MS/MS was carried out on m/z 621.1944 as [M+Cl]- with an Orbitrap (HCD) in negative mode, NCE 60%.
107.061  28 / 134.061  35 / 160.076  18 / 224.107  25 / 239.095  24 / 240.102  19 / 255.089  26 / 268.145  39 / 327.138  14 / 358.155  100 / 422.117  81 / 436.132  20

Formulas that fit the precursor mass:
C32H34N4O5S (0.0 ppm), C18H37F3N6O10S (+1.0 ppm), C22H45Cl2FN2O8S (-1.3 ppm), C28H33F2N6O4P (-3.2 ppm); 322 CHNOPSFCl formulas within 5 ppm
What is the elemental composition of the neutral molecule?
C32H34N4O5S
Which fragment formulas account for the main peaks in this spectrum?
422.117 C22H20N3O4S-, 268.145 C16H18N3O-, 160.076 C10H10NO-, 134.061 C8H8NO-, 107.061 C6H7N2-
Assigned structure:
C(=O)(c1cccc(-c2ccc(OC)c(S(=O)(=O)Nc3cccc(NCCNC(=O)c4cccc(C)c4)c3)c2)c1)N(C)C
Chemical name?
Orexin 2 Receptor Agonist
